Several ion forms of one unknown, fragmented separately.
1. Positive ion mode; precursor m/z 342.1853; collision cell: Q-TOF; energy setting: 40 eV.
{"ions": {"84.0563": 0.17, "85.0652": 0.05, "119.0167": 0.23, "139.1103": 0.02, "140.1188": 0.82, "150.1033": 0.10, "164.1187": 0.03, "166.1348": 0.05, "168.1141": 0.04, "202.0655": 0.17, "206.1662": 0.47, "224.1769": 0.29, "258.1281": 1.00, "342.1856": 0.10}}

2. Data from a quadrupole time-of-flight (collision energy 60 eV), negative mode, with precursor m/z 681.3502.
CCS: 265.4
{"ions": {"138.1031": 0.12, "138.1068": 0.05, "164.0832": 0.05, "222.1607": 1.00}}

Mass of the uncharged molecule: 341.1780 from 342.1853 as [M+H]+, 341.1787 from 681.3502 as [2M-H]-.
Best-fit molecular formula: C16H27N3O3S
Give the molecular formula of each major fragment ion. from the [M+H]+ precursor, 258.1281 C11H20N3O2S+, 224.1769 C12H22N3O+, 206.1662 C12H20N3+, 140.1188 C7H14N3+, 119.0167 C4H7O2S+
Putative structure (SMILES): CC(C)CC(=O)Nc1cc(C(C)(C)C)nn1C1CCS(=O)(=O)C1
